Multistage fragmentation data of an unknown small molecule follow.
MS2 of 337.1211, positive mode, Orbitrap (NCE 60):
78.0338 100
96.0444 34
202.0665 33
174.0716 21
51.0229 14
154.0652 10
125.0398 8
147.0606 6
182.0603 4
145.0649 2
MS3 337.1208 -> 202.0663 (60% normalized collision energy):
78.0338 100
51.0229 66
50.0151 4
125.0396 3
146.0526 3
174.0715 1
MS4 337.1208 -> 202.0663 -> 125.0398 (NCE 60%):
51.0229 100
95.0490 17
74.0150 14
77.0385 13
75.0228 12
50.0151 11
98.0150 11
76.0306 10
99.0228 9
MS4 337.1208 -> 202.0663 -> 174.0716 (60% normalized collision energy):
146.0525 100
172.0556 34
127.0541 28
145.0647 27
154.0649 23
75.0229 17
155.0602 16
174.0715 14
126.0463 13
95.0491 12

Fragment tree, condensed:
C17H14FN6O+ -(C5H5N5)-> C12H9FNO+ -(C5H3N)-> C7H6FO+
C17H14FN6O+ -(C5H5N5)-> C12H9FNO+ -(CO)-> C11H9FN+
{"adduct": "[M+H]+", "formula": "C17H13FN6O", "smiles": "Fc1cc(CNc2ncnc3[nH]ncc23)ccc1Oc1cccnc1"}
